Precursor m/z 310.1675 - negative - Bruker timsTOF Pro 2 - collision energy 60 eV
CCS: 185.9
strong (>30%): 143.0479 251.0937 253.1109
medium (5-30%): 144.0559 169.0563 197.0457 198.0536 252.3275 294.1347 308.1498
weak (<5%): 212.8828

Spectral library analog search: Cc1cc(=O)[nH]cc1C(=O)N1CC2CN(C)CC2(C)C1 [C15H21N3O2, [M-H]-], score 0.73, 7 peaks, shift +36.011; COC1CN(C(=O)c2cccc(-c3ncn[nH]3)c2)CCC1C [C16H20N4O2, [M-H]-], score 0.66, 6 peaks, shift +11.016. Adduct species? [M-H]-. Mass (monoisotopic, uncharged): 311.1746. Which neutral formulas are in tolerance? C17H21N5O (+0.5 ppm), C12H21F4N5 (+4.7 ppm), C13H29NO5S (-6.0 ppm), C13H27ClFN3O2 (-9.0 ppm); 20 CHNOPSFCl formulas within 10 ppm. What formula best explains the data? C17H21N5O. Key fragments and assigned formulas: 253.1109 C14H13N4O-, 251.0937 C14H11N4O-, 198.0536 C10H6N4O-, 197.0457 C10H5N4O-, 144.0559 C8H6N3-. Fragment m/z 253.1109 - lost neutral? C3H7N. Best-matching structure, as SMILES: CN1CC2CN(C(=O)c3cccc(-c4ncn[nH]4)c3)CC2(C)C1.
